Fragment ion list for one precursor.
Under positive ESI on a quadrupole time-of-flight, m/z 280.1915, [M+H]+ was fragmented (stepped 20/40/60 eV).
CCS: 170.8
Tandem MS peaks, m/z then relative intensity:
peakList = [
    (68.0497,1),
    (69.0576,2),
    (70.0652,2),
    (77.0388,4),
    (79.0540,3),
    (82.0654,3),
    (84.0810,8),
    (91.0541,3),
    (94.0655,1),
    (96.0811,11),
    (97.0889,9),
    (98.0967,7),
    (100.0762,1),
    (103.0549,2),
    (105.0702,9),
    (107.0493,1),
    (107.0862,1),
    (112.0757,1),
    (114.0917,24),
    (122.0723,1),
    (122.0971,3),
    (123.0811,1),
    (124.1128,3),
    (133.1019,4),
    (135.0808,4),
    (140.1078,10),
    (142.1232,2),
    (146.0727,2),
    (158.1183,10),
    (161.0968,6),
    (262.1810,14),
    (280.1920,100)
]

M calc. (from [M+H]+): 280.1915 - 1.0073 = 279.1842 Da
Only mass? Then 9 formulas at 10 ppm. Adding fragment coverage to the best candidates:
C9H25N7OS +0.3 ppm, 63%
C16H25NO3 +2.8 ppm, 99%
C10H26N5O2P +6.5 ppm, 74%
C9H22FN7O2 +8.3 ppm, 77%
With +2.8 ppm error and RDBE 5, C16H25NO3 fits the fragments better than the alternatives.
How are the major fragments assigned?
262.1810 C16H24NO2+, loss of water (H2O)
158.1183 C8H16NO2+, loss of C8H10O
140.1078 C8H14NO+, loss of C8H12O2
114.0917 C6H12NO+, loss of C10H14O2
96.0811 C6H10N+, loss of C10H16O3
Fragment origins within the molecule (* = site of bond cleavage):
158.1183 *CC(O)CN1CCCC(O)C1
114.0917 *CN1CCCC(O)C1
96.0811 *CN1CCCC(*)C1
The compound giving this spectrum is 1-[3-(3,5-dimethylphenoxy)-2-hydroxypropyl]piperidin-3-ol, C16H25NO3, SMILES Cc1cc(C)cc(OCC(O)CN2CCCC(O)C2)c1.
